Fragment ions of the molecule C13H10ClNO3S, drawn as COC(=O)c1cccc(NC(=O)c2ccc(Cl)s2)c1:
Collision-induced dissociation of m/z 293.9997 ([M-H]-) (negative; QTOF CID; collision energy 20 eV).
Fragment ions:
[294.0004 0.30] <C13H9ClNO3S->; [258.0235 0.09] <C13H8NO3S->; [116.9576 1.00] <C4H2ClS->; [80.9815 0.09] <C4HS->
CCS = 166.2
